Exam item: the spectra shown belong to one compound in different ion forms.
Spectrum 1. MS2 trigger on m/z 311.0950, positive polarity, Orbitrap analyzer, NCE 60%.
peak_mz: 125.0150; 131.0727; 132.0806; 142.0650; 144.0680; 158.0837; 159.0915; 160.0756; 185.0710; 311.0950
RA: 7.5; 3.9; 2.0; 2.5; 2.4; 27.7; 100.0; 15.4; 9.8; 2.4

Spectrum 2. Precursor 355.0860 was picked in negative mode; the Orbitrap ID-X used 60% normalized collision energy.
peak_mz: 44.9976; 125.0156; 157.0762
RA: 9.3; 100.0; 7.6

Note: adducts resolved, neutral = 310.0877 from 311.0950 as [M+H]+, 310.0878 from 355.0860 as [M+HCOO]-.
Question: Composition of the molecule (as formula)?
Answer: C18H15ClN2O
Question: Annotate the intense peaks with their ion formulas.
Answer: from the [M+H]+ precursor, 185.0710 C11H9N2O+; 159.0915 C10H11N2+; 158.0837 C10H10N2+; 125.0150 C7H6Cl+
Question: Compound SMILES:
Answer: Cc1ccc2c(NC(=O)Cc3ccc(Cl)cc3)cccc2n1
